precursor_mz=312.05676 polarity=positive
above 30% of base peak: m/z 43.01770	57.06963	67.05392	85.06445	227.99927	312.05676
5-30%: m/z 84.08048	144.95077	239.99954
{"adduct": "[M+H]+", "candidate_formulas": "C19H6FN3O (0.0 ppm), C13H14ClN3O2S (-0.1 ppm), C9H15FN3O4PS (-3.2 ppm), C8H14ClF4N3OS (+4.1 ppm), C12H3F2N9 (+4.9 ppm); 38 CHNOPSFCl formulas within 5 ppm", "formula": "C13H14ClN3O2S", "fragments": "85.06445 C5H9O+; 67.05392 C5H7+; 43.01770 C2H3O+", "smiles": "C1CCC(Cn2cc(NC(=O)c3ccc(Cl)s3)cn2)O1", "instrument": "Orbitrap ID-X", "collision_energy": "30% (normalized)"}
